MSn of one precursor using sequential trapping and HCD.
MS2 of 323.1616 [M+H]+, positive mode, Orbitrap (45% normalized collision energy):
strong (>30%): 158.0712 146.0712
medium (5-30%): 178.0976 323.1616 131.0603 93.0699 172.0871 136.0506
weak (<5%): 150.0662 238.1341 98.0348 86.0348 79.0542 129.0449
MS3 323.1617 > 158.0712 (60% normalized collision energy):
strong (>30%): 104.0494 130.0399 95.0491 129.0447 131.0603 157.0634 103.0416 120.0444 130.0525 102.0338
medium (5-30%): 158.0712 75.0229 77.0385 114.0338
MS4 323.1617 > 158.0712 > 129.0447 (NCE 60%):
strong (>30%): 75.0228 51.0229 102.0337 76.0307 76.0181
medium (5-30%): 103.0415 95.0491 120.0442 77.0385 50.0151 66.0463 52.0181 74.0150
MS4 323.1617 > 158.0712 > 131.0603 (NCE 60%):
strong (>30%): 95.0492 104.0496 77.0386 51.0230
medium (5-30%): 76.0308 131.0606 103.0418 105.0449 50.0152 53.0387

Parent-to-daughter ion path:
C17H19N6O+ -(C8H11N3O)-> C9H8N3+ -(CH3N)-> C8H5N2+
C17H19N6O+ -(C8H11N3O)-> C9H8N3+ -(CHN)-> C8H7N2+
Formula: C17H18N6O
Smiles: O=c1[nH]nc(C2C(C3CC3)CCN2c2ncnc3ccccc23)[nH]1
